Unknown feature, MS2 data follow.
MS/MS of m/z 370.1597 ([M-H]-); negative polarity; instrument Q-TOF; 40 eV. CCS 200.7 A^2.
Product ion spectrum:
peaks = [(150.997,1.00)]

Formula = C20H25N3O2S
Smiles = Cc1cccc(C2CCCCCN2C(=O)Nc2nc3c(s2)COCC3)c1
Name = 2-(3-methylphenyl)-N-{4H,6H,7H-pyrano[4,3-d][1,3]thiazol-2-yl}azepane-1-carboxamide
